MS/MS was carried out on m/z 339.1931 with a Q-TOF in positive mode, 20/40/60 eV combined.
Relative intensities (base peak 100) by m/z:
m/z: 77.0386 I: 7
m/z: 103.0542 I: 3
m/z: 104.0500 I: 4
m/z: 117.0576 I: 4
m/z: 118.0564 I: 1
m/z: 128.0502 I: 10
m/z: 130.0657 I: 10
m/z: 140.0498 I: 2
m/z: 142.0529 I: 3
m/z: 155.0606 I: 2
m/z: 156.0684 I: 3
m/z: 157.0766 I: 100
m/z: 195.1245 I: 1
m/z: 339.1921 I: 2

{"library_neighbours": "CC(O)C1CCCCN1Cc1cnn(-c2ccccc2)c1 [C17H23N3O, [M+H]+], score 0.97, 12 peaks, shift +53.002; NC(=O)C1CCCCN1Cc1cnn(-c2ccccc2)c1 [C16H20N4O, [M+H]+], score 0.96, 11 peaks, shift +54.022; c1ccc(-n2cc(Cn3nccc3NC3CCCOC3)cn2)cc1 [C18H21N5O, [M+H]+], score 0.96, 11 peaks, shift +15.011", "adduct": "[M+H]+", "formula": "C18H22N6O", "diagnostic_ions": "77.0386 = phenyl", "groups": "methoxy; secondary amine; benzene ring; pyrazole", "smiles": "COCc1nc2n(n1)CCCC2NCc1cnn(-c2ccccc2)c1"}
